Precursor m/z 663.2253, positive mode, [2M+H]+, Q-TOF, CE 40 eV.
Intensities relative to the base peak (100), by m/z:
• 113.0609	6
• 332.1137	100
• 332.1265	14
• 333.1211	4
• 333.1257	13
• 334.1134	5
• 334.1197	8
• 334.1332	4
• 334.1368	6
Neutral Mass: 331.1103
Formula: C15H17N5O2S
Groups: sulfone, benzene ring
Name: N-[(4-methanesulfonyl-3-methylphenyl)methyl]-3-methyl-[1,2,4]triazolo[4,3-b]pyridazin-6-amine
Smiles: Cc1cc(CNc2ccc3nnc(C)n3n2)ccc1S(C)(=O)=O
